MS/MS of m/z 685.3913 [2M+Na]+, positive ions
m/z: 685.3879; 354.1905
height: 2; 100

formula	C17H25N5O2
fragments	354.1905 C17H25N5NaO2+
instrument	Bruker timsTOF Pro 2
collision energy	20 eV
ccs	263.9
